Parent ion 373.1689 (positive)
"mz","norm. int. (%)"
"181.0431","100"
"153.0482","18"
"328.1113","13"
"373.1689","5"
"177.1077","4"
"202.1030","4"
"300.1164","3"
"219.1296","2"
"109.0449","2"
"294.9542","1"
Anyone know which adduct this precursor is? [M+H]+. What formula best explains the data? C19H24N4O2S. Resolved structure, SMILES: CN(C)C(=O)C(Cc1ccccc1)NC(=O)C1CCCN1c1nccs1. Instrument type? Orbitrap ID-X. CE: NCE 20%.
